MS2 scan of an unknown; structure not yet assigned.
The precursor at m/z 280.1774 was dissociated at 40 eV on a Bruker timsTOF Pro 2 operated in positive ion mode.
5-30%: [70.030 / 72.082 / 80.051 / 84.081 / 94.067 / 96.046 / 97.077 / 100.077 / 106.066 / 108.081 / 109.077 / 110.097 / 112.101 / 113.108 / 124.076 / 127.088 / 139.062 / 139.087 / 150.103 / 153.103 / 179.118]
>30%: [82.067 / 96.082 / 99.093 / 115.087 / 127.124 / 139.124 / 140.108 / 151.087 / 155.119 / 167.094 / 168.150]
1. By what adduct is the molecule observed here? [M+H]+
2. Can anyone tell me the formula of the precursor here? C13H22N5O2+
3. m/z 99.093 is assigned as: C5H11N2+
4. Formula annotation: C13H21N5O2
5. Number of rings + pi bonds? 6
6. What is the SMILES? c1nnn(CC)c1C(=O)N1CCN(CC)C(=O)C1CC
